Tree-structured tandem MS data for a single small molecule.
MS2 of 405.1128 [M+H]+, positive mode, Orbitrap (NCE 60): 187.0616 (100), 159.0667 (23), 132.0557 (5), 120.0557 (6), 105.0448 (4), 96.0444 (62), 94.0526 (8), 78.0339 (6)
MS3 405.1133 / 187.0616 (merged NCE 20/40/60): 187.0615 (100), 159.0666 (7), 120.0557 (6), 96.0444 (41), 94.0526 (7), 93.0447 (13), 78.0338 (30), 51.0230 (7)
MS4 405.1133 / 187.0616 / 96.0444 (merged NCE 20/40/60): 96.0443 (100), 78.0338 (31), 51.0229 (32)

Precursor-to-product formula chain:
C20H17N6O2S+, minus C11H10N2OS gives C9H7N4O+
Formula	C20H16N6O2S
Smiles	O=C(Nc1cccc(NC(=O)c2cccs2)c1)c1cnn(-c2ccccn2)c1N
